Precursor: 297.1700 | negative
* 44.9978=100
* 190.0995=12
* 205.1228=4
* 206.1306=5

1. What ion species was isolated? [M+HCOO]-
2. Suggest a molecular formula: C15H24O3
3. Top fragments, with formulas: 206.1306 C13H18O2-, 205.1228 C13H17O2-, 190.0995 C12H14O2-
4. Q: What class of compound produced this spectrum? Organic oxygen compounds > Organooxygen compounds > Carbonyl compounds
5. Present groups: ketone; alcohol
6. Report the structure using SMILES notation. C1(=O)C=C(C)C(O)(CO)C2(C)CCCC(C)(C)C12
7. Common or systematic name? 9alpha,11-Dihydroxydrim-7-en-6-one
8. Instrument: Orbitrap ID-X
9. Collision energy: NCE 60
